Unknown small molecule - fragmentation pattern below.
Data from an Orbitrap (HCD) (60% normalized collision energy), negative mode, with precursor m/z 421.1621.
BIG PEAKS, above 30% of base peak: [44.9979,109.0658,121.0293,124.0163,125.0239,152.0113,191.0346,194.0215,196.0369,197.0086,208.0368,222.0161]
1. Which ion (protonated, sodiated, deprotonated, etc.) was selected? [M+Cl]-
2. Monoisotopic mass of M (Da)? 386.1941
3. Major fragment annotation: 125.0239 C6H5O3-, 124.0163 C6H4O3-, 121.0293 C7H5O2-, 109.0658 C7H9O-, 44.9979 CHO2-
4. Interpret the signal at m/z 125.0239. C6H5O3-
5. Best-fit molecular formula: C19H30O8
6. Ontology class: Lipids and lipid-like molecules > Fatty Acyls > Fatty acyl glycosides
7. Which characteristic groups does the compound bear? ketone, alcohol, glycoside
8. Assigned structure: CC1=CC(=O)CC(C)(C)C1C=CC(CO)OC1OC(CO)C(O)C(O)C1O
9. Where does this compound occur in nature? Opuntia ficus-indica
